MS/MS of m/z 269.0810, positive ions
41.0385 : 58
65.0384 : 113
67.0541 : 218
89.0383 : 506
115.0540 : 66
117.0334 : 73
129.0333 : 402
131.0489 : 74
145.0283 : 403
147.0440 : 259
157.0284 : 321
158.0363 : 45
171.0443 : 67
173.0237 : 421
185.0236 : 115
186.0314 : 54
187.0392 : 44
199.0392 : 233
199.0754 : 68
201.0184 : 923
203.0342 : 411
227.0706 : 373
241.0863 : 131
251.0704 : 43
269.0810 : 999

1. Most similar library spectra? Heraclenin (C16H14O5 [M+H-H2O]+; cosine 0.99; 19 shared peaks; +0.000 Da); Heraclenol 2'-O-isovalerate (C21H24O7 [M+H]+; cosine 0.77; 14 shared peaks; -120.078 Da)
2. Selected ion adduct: [M+H-2H2O]+
3. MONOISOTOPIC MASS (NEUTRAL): 304.0947
4. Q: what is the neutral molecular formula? C16H16O6
5. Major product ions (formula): 227.0706 C14H11O3+, 203.0342 C11H7O4+, 201.0184 C11H5O4+, 173.0237 C10H5O3+, 157.0284 C10H5O2+
6. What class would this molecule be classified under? Coumarins and derivatives / Furanocoumarins
7. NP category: Shikimates and Phenylpropanoids / Coumarins
8. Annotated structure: CC(C)(O)C(O)COc1c2occc2cc2ccc(=O)oc12
9. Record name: Heraclenol
10. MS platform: Orbitrap ID-X
11. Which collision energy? NCE 20/30/60 merged
